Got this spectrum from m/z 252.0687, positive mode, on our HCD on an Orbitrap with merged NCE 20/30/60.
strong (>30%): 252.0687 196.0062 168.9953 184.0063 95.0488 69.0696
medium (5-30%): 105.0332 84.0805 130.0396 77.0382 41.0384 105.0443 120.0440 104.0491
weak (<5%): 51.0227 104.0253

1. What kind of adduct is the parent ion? [M+H-H2O]+
2. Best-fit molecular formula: C12H15NO4S
3. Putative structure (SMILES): c1(C(=O)O)ccccc1S(=O)(=O)N1CCCCC1
